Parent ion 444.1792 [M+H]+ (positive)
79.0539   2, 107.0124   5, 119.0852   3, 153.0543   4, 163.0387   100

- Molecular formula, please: C27H25NO5
- Fragment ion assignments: 163.0387 C9H7O3+, 153.0543 C8H9O3+, 107.0124 C6H3O2+
- Substructures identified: lactam; ketone; alcohol; benzene ring
- SMILES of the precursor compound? Cc1ccc(C)c(CN2C(=O)C(O)(CC(=O)c3ccc4c(c3)OCCO4)c3ccccc32)c1
- MS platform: Orbitrap ID-X
- Collision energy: NCE 60%
